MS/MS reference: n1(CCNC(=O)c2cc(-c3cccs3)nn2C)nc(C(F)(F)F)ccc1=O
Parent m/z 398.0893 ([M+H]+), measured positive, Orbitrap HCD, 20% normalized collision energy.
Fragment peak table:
# High (> 30 %)
398.089,191.027
# Mid (5–30 %)
234.070,165.048
